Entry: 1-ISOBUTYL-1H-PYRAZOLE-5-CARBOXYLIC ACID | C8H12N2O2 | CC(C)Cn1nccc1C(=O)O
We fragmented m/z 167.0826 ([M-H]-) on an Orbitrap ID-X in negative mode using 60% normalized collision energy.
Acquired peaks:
# ABUNDANT (> 30 %)
67.030 [C3H3N2-]
# LESS ABUNDANT (5–30 %)
96.082, 40.019, 41.998
